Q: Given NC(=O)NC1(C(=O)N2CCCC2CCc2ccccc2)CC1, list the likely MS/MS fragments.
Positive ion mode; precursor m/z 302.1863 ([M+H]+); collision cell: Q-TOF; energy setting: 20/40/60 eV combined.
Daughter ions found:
176.1439/100% [C12H18N+]  91.0545/39% [C7H7+]  259.1814/23% [C16H23N2O+]  117.0702/21% [C9H9+]  99.0557/10% [C4H7N2O+]
285.1597/8% [C17H21N2O2+]  127.0504/7% [C5H7N2O2+]  84.0445/4% [C4H6NO+]  115.0546/4% [C9H7+]  131.0859/3% [C10H11+]
302.1859/3% [C17H24N3O2+]
